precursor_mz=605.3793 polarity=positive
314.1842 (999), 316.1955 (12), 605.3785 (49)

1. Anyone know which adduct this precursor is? [2M+Na]+
2. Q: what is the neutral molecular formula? C16H25N3O2
3. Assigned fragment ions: 314.1842 C16H25N3NaO2+
4. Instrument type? Bruker timsTOF Pro 2
5. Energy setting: 20 eV
6. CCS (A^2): 244.6
